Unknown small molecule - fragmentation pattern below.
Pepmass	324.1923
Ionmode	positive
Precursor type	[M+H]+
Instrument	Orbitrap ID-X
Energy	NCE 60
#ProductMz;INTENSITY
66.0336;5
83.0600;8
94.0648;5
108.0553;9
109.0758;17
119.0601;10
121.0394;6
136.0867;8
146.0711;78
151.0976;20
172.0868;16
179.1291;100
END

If [M+H]+ is correct, the neutral compound is 324.1923 - 1.0073 = 323.1850 Da.
5 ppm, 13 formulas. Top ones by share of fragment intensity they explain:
C9H25N9O2S -0.5 ppm, 12%
C16H25N3O4 +1.6 ppm, 52%
C17H21N7 -2.5 ppm, 98%
C10H26N7O3P +4.8 ppm, 12%
Flag: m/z 179.1291 has no C16H25N3O4-derived formula; C17H21N7 gives C9H15N4+.
The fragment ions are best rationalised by C17H21N7 (delta -2.5 ppm, RDBE 11).
Sub-formulas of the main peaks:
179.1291 C9H15N4+, loss of C8H7N3
172.0868 C10H10N3+, loss of C7H12N4
151.0976 C7H11N4+, loss of C10H11N3
146.0711 C8H8N3+, loss of C9H14N4
119.0601 C7H7N2+, loss of C10H15N5
The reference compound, CCNc1cc(C)nc(N2CCN(c3cc(C#N)ccn3)CC2)n1, has the formula C17H21N7.
